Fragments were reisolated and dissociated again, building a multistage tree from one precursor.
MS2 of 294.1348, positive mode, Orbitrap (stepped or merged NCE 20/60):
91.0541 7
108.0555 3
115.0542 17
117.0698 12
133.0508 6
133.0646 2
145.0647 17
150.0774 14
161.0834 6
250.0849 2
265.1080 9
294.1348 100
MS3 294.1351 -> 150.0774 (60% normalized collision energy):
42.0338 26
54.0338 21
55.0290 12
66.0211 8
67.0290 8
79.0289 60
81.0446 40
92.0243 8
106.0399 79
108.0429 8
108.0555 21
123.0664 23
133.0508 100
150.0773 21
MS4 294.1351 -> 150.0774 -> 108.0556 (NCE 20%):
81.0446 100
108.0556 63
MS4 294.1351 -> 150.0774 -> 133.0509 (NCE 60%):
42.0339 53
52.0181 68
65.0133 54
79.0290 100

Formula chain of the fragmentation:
C16H16N5O+ -(C10H8O)-> C6H8N5+ -(CH2N2)-> C5H6N3+
C16H16N5O+ -(C10H8O)-> C6H8N5+ -(H3N)-> C6H5N4+
1. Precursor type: [M+H-H2O]+
2. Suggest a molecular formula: C16H17N5O2
3. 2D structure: Cn1cnc2c(NCC(O)c3ccc4c(c3)CCO4)ncnc21
